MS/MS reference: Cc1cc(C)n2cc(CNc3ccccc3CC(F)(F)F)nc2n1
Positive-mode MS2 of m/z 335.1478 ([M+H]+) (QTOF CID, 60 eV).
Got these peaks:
67.029:4 80.050:3 92.050:4 93.045:4 106.066:2 107.061:57 119.061:4 120.056:10 133.077:5 134.072:100 160.088:90
CCS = 173.3
